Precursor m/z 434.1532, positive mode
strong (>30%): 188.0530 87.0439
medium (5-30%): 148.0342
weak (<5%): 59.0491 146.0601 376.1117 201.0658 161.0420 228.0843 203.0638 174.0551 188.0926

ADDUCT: [M+H]+
NEUTRAL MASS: 433.1460
FORMULA: C24H23N3O3S
PRECURSOR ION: C24H24N3O3S+
FRAGMENTS: 188.0530 C11H10NS+, 87.0439 C4H7O2+, 59.0491 C3H7O+
GROUPS: benzene ring, thiazole
NAME: PHT-7.3
SMILES: Cc1ccc(-c2csc(Cn3nc(CC4OCCCO4)c4ccccc4c3=O)n2)cc1
INSTRUMENT: Orbitrap ID-X
COLLISION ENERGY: NCE 45
